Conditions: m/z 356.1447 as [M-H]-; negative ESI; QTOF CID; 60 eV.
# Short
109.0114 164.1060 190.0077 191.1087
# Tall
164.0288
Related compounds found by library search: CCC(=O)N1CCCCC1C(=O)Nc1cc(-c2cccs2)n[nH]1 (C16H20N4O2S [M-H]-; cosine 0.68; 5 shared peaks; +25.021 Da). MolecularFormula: C19H23N3O2S. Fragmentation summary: 191.1087 C12H15O2-; 164.0288 C7H6N3S-. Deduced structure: O=C(CC12CC3CC(CC(O)(C3)C1)C2)Nc1cc(-c2cccs2)n[nH]1.
